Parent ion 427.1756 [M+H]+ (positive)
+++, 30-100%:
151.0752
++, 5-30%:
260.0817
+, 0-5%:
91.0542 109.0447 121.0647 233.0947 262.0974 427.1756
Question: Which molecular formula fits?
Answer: C25H22N4O3
Question: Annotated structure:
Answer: COc1cc(CNC(=O)c2cnc(-c3ccccc3)nc2-c2ccncc2)cc(OC)c1
Question: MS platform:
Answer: Orbitrap ID-X
Question: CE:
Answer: 45% (normalized)
